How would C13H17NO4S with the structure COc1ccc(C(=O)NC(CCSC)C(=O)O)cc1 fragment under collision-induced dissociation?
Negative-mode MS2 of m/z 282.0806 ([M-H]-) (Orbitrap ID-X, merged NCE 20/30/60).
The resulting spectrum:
41.998 (27), 46.995 (999), 93.034 (20), 106.041 (49), 108.021 (20), 119.049 (23), 148.039 (30), 160.039 (34), 162.055 (23), 175.062 (44), 176.070 (199), 190.086 (263), 234.075 (455), 238.089 (217), 282.078 (656)
